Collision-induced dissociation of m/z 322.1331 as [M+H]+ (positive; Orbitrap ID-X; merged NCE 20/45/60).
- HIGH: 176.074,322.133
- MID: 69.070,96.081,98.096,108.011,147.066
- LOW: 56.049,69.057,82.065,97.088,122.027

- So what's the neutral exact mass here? 321.1259
- Identify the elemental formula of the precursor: C14H20N5O2S+
- Formula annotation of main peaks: 176.074 C7H14NO2S+; 147.066 C7H7N4+; 98.096 C6H12N+
- Assignment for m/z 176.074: C7H14NO2S+
- Which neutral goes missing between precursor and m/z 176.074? C7H6N4
- Provide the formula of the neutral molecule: C14H19N5O2S
- Unsaturation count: 8
- Functional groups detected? aniline nitrogen; sulfonamide; pyridine; piperidine; pyrimidine
- Tentative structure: c1cncc2ncnc(NCC3CCN(S(C)(=O)=O)CC3)c12
